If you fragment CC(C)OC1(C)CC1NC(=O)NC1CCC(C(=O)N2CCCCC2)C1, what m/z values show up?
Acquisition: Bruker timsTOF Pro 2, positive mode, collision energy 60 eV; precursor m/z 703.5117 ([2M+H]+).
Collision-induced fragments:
intense (> 30 %): m/z 223.1449
moderate (5–30 %): m/z 180.1387 130.1228 71.0493
faint (≤ 5 %): m/z 86.0968 207.1132 197.1640 112.0759 113.0966
Collision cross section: 288.2
